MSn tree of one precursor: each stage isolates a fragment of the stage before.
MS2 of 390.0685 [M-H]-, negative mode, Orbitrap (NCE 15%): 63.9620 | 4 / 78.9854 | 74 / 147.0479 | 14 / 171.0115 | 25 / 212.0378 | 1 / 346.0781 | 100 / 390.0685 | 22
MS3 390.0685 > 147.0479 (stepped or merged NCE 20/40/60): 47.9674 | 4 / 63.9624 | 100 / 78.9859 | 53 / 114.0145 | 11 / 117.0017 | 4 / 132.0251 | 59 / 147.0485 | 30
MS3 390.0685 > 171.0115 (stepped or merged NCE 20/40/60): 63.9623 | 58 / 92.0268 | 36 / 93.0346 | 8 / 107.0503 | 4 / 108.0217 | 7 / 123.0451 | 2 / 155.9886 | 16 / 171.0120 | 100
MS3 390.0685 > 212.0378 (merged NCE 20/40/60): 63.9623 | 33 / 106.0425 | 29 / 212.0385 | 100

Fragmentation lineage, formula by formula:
C15H20NO7S2- -(C9H9NO5S)-> C6H11O2S-
C15H20NO7S2- -(C8H13NO4S)-> C7H7O3S-
C15H20NO7S2- -(C6H10O4S)-> C9H10NO3S-
FORMULA	C15H21NO7S2
SMILES	COc1ccc(S(=O)(=O)N2CCCC(S(C)(=O)=O)CC2)cc1C(=O)O
